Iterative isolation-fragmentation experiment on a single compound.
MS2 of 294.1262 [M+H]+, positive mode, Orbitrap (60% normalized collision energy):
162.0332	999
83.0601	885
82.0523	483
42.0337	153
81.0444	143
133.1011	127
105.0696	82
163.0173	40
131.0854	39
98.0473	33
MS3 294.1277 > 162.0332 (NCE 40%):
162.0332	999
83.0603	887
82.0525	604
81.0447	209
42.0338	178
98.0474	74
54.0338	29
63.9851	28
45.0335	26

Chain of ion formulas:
C14H20N3O2S+ -(C10H12)-> C4H8N3O2S+
Formula: C14H19N3O2S
Smiles: Cc1cc(C)cc(C(C)NS(=O)(=O)c2cn(C)cn2)c1
Name: N-[1-(3,5-dimethylphenyl)ethyl]-1-methyl-1H-imidazole-4-sulfonamide
